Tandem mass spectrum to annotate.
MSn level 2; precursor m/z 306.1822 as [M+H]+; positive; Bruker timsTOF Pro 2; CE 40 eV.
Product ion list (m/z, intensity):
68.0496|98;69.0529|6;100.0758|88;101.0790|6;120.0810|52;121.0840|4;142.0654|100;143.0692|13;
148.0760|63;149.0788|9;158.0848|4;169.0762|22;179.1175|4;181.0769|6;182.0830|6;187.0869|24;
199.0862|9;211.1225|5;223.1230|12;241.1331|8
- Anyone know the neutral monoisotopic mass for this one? 305.1739
- What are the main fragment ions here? 148.0760 C9H10NO+, 142.0654 C10H8N+, 120.0810 C8H10N+, 100.0758 C5H10NO+, 68.0496 C4H6N+
- Which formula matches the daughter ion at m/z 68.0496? C4H6N+
- Best-fit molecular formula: C16H23N3O3
- From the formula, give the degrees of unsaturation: 7
- Functional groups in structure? amide, methoxy, secondary amine, benzene ring, pyrrolidine
- Identify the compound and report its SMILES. CNC(=O)c1ccc(CN(C)C(=O)C2CC(OC)CN2)cc1
